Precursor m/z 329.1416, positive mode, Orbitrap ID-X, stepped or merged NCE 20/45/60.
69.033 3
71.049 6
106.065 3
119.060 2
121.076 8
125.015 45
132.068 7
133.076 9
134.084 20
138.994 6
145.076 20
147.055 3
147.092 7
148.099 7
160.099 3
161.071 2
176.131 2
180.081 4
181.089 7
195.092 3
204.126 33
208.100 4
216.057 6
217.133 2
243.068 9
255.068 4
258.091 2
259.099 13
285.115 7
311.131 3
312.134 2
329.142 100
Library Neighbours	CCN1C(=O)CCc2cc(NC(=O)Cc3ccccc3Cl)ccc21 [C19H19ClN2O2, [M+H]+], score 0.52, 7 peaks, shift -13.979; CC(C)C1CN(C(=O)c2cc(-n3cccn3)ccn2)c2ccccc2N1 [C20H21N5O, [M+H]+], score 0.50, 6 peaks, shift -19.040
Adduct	[M+H]+
Formula	C19H21ClN2O
Fragments	259.099 C15H16ClN2+, 204.126 C12H16N2O+, 145.076 C9H9N2+, 134.084 C8H10N2+, 125.015 C7H6Cl+
Rdbe	10
Smiles	CC1CCN(c2cc(N)cc(C(=O)c3ccc(Cl)cc3)c2)CC1
